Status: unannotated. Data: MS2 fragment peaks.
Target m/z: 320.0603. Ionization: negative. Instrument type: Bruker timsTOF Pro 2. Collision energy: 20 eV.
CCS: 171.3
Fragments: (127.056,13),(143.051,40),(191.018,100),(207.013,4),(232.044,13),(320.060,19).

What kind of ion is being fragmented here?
[M-H]-
Neutral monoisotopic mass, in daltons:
321.0671
Which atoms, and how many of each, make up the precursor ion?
C15H14NO5S-
Which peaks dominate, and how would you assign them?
232.044 C12H10NO2S-; 191.018 C10H7O2S-; 127.056 C10H7-
Give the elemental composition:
C15H15NO5S
Total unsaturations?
9
Assigned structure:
O=C(O)C1COCCN1S(=O)(=O)c1cccc2ccccc12
